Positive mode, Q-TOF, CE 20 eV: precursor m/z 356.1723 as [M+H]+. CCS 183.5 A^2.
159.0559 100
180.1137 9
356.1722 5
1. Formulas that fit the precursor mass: C18H21N5O3 (+1.6 ppm), C16H26N3O4P (-3.0 ppm), C14H29NO7S (-4.1 ppm), C14H27ClFN3O4 (-6.7 ppm), C12H26ClN5O5 (+7.8 ppm); 48 CHNOPSFCl formulas within 10 ppm
2. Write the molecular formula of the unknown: C18H21N5O3
3. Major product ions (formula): 180.1137 C9H14N3O+, 159.0559 C9H7N2O+
4. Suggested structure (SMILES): n12ccc(C)cc1c(C(=O)N1CCCC(O)(Cc3nc(C)no3)C1)cn2
